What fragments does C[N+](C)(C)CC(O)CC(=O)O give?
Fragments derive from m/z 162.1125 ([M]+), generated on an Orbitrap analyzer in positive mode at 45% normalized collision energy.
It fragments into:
41.038:2[C3H5+] 43.018:94[C2H3O+] 44.049:7[C2H6N+] 45.057:3[C2H7N+] 57.033:32[C3H5O+] 58.065:10[C3H8N+] 59.073:11[C3H9N+] 60.081:100[C3H10N+] 85.028:83[C4H5O2+] 102.091:51[C5H12NO+] 103.039:64[C4H7O3+] 162.113:11[C7H16NO3+]
